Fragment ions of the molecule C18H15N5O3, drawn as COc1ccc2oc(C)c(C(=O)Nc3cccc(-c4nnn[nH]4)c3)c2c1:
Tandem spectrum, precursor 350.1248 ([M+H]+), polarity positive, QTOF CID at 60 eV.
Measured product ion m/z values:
77.039 7
79.055 5
82.006 5
89.039 11
90.046 26
103.055 7
105.070 3
118.042 56
133.065 57
146.037 23
161.060 38
174.032 96
189.055 100
CCS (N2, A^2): 188.5
